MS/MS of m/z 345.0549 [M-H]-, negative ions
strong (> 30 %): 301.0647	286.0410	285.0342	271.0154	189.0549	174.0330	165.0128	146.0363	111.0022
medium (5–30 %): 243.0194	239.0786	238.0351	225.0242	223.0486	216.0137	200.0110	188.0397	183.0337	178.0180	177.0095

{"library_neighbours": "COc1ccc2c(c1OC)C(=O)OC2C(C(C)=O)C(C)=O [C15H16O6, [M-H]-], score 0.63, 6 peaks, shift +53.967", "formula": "C16H14N2O5S", "fragments": "301.0647 C15H13N2O3S-, 286.0410 C14H10N2O3S-, 285.0342 C14H9N2O3S-, 165.0128 C7H5N2OS-, 146.0363 C9H6O2-, 111.0022 C4H3N2S-", "smiles": "O=C(O)c1csc(CNC(=O)C2=Cc3cccc(OC)c3OC2)n1", "instrument": "Bruker timsTOF Pro 2", "collision_energy": "stepped 20/40/60 eV", "ccs": "202.9"}
